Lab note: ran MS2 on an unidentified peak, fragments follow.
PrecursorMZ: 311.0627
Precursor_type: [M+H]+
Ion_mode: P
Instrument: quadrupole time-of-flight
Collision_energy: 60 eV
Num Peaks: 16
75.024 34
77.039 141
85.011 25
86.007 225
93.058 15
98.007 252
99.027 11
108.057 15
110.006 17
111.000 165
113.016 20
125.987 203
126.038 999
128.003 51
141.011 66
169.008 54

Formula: C14H15ClN2O2S. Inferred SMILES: COc1cc(C(=O)NC(C)(C)c2nccs2)ccc1Cl.
